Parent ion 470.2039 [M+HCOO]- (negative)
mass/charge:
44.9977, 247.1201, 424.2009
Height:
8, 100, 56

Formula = C22H27N5O4
Precursor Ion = C23H28N5O6-
Fragments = 424.2009 C22H26N5O4-; 247.1201 C12H15N4O2-
Smiles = CCOc1ccc(NC(=O)Cn2c(N3CCOCC3)nc3cc(C)n(C)c3c2=O)cc1
Name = 2-[5,6-DIMETHYL-2-(MORPHOLIN-4-YL)-4-OXO-3H,4H,5H-PYRROLO[3,2-D]PYRIMIDIN-3-YL]-N-(4-ETHOXYPHENYL)ACETAMIDE
Instrument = Orbitrap ID-X
Collision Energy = 20% (normalized)
